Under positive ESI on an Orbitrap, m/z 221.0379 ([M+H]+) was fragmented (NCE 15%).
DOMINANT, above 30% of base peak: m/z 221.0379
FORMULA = C10H8N2O2S
PRECURSOR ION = C10H9N2O2S+
